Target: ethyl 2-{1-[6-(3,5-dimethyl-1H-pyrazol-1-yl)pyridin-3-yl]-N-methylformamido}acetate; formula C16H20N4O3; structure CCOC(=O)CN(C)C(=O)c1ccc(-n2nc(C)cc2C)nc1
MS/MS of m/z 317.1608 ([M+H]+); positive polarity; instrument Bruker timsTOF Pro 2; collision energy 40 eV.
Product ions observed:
strong (>30%): 200.082 [C11H10N3O+]
medium (5-30%): 95.061 [C5H7N2+] 218.092 245.140 [C13H17N4O+] 202.098 [C11H12N3O+] 173.095 289.130 [C14H17N4O3+] 149.071 [C8H9N2O+] 172.087 [C10H10N3+] 97.076 [C5H9N2+] 317.161 [C16H21N4O3+] 231.124 [C12H15N4O+]
